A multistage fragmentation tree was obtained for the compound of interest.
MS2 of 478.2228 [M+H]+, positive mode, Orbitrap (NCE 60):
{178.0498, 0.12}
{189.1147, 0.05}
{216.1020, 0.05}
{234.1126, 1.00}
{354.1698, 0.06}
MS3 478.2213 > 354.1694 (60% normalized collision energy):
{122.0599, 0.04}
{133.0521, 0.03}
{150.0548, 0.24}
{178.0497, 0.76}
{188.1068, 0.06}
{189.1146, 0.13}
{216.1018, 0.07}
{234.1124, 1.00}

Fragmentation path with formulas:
C28H32NO6+ -(C7H8O2)-> C21H24NO4+
- Best-fit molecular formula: C28H31NO6
- Molecular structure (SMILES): COc1ccc(C2C(C(=O)OCCOc3ccccc3)=C(C)NC3=C2C(=O)CC(C)(C)C3)cc1O
